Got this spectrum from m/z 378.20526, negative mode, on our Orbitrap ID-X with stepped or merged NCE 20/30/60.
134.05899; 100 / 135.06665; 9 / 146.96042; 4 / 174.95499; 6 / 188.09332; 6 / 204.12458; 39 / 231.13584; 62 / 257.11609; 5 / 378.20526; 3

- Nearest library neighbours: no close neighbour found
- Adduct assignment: [M-H]-
- Formula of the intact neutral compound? C20H25N7O
- MS2 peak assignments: 231.13584 C11H15N6-, 204.12458 C10H14N5-, 188.09332 C9H10N5-, 135.06665 C6H7N4-, 134.05899 C6H6N4-
- Substructure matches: urea, benzene ring, piperazine
- Give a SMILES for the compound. CCc1ccc(NC(=O)N2CCN(c3cnn4c(CC)nnc4c3)CC2)cc1
- Name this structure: 4-{3-ETHYL-[1,2,4]TRIAZOLO[4,3-B]PYRIDAZIN-7-YL}-N-(4-ETHYLPHENYL)PIPERAZINE-1-CARBOXAMIDE
